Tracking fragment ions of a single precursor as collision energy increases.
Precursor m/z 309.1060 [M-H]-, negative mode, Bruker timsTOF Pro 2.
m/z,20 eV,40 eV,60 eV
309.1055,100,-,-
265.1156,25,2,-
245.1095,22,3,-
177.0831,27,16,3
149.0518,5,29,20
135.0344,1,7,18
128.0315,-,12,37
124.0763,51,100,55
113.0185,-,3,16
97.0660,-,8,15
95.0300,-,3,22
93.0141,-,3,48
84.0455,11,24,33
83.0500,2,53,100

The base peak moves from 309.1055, C15H15F2N2O3-, at the lowest energy to 83.0500, C5H7O-, at the highest.
fragments	265.1156 C14H15F2N2O-, 245.1095 C14H14FN2O-, 177.0831 C10H10FN2-, 149.0518 C8H6FN2-, 128.0315 C6H4F2N-, 124.0763 C7H10NO-, 95.0300 C6H4F-, 93.0141 C6H2F-
formula	C15H16F2N2O3
smiles	O=C(O)C1(C(=O)NC2CCN(c3c(F)cccc3F)C2)CC1
